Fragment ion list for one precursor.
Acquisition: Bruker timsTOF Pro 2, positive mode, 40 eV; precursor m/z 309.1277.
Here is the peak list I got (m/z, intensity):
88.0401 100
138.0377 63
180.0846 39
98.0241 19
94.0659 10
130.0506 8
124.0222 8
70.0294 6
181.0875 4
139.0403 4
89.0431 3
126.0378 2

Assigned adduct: [M+H]+. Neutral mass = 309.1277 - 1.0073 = 308.1204 Da.
Accurate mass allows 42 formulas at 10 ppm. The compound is C15H20N2O3S (+3.1 ppm, 7 rings plus double bonds).
Interpretation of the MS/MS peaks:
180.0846 C10H14NS+, loss of C5H7NO3
138.0377 C7H8NS+, loss of C8H13NO3
130.0506 C5H8NO3+, loss of C10H13NS
124.0222 C6H6NS+, loss of C9H15NO3
98.0241 C4H4NO2+, loss of C11H17NOS
94.0659 C6H8N+, loss of C9H13NO3S
88.0401 C3H6NO2+, loss of C12H15NOS
These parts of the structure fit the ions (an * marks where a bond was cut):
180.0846 *N1CCC(C)Sc2ccccc21
130.0506 *C(=O)CCNC(=O)OC
98.0241 *C(=O)CCNC(*)=O
88.0401 *CNC(=O)OC
Solution: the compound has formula C15H20N2O3S and SMILES COC(=O)NCCC(=O)N1CCC(C)Sc2ccccc21.
